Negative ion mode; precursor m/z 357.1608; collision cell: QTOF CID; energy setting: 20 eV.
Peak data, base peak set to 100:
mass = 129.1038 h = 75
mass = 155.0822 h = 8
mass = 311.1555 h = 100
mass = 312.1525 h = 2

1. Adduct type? [M+HCOO]-
2. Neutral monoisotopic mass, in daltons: 312.1620
3. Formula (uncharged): C14H24N4O2S
4. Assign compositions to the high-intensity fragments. 311.1555 C14H23N4O2S-; 155.0822 C7H11N2O2-; 129.1038 C6H13N2O-
5. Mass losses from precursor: CH2O2 (formic acid from the adduct) to 311.1555
6. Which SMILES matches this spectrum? CCC(NC(=O)NCC(=O)NCC(C)C)c1nc(C)cs1
